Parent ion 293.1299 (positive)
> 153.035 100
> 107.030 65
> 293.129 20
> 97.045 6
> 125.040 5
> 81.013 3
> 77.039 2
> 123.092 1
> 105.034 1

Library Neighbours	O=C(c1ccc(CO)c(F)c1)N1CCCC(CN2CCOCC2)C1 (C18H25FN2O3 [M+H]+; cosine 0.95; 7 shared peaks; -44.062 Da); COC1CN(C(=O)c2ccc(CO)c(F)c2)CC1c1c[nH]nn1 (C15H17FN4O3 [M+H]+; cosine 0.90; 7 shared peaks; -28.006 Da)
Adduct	[M+H]+
Candidate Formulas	C15H17FN2O3 (+1.0 ppm), C17H21ClO2 (-1.3 ppm), C10H21ClN6S (-3.7 ppm), C11H21F4O2P (+3.7 ppm); 30 CHNOPSFCl formulas within 10 ppm
Formula	C15H17FN2O3
Fragments	153.035 C8H6FO2+; 125.040 C7H6FO+; 107.030 C7H4F+; 97.045 C6H6F+
Smiles	O=C1NCC2C1CCCN2C(=O)c1ccc(CO)c(F)c1
Name	(4aR,7aS)-1-[3-fluoro-4-(hydroxymethyl)benzoyl]-octahydro-1H-pyrrolo[3,4-b]pyridin-5-one
Instrument	Bruker timsTOF Pro 2
Collision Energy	stepped 20/40/60 eV
Ccs	169.4
